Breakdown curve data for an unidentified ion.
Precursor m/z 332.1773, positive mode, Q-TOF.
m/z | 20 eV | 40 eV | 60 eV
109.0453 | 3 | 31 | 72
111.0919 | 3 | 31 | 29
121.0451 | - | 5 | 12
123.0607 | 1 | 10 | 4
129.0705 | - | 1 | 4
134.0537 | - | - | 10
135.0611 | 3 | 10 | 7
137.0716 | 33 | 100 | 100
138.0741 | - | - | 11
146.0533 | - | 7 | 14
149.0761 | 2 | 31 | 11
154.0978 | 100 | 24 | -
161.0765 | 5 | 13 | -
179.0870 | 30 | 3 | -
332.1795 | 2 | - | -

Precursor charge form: [M+H]+. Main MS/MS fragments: 179.0870 C11H12FO+; 161.0765 C11H10F+; 154.0978 C7H12N3O+; 149.0761 C10H10F+; 146.0533 C10H7F+; 123.0607 C8H8F+; 121.0451 C8H6F+; 111.0919 C6H11N2+. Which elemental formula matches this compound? C18H22FN3O2. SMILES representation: Cc1nn(C)c(C)c1C(=O)NC1(c2cccc(F)c2)CCOCC1. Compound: N-[4-(3-fluorophenyl)oxan-4-yl]-1,3,5-trimethyl-1H-pyrazole-4-carboxamide.
